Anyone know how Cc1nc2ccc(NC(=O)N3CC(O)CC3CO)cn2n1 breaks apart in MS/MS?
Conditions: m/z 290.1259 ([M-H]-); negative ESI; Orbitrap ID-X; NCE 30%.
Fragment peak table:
290.127 (rel. 7) / 173.047 (rel. 13) / 147.068 (rel. 100) / 116.072 (rel. 37) / 114.056 (rel. 5) /
98.061 (rel. 5) / 84.009 (rel. 3) / 80.050 (rel. 3)
